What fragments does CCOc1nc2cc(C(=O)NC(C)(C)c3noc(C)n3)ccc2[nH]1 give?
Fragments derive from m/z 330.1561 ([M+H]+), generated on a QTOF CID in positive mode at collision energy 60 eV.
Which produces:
HIGH (> 30 %): 105.045 [C6H5N2+],133.040 [C7H5N2O+],161.035 [C8H5N2O2+]. MID (5–30 %): 78.035. LOW (≤ 5 %): 135.056 [C7H7N2O+],146.047.
